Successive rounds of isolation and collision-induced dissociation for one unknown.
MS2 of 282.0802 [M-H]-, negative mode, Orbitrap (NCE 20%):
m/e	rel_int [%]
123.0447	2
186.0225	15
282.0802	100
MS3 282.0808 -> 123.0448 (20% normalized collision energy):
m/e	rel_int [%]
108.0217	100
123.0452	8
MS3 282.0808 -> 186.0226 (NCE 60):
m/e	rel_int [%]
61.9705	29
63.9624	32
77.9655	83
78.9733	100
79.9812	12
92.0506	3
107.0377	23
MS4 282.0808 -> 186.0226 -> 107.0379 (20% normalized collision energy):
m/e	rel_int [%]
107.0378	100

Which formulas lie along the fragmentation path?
C13H16NO4S- -(C6H8O)-> C7H8NO3S-
1. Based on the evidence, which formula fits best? C13H17NO4S
2. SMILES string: COc1ccccc1S(=O)(=O)NC(=O)C1CC1(C)C
3. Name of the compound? (1S)-N-(2-methoxybenzenesulfonyl)-2,2-dimethylcyclopropane-1-carboxamide
